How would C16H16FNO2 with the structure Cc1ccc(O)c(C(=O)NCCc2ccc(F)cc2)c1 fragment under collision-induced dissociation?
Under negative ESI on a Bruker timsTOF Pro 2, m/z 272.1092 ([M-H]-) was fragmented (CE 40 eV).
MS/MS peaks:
{"mz_array": [105.035, 107.051, 109.046, 131.037, 132.046, 150.057], "intensity_array": [41, 69, 5, 3, 100, 41]}
CCS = 167.1
